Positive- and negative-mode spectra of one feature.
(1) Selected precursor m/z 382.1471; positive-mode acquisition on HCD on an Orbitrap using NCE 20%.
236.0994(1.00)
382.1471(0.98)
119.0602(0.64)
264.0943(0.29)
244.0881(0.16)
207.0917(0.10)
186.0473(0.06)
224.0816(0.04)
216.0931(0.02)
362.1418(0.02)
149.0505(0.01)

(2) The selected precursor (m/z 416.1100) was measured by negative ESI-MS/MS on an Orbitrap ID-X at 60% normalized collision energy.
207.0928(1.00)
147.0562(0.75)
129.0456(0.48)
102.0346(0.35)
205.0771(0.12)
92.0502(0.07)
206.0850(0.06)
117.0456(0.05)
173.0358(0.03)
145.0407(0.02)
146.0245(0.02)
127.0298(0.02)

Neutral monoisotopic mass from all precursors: 381.1398 from 382.1471 as [M+H]+; 381.1406 from 416.1100 as [M+Cl]-.
{"formula": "C20H17F2N5O", "fragments": "from the [M+H]+ precursor, 264.0943 C13H12F2N3O+, 244.0881 C13H11FN3O+, 236.0994 C12H12F2N3+, 207.0917 C14H11N2+, 119.0602 C7H7N2+", "smiles": "Cn1ncc(NC(=O)C(c2ccccc2)n2cnc3ccccc32)c1C(F)F"}
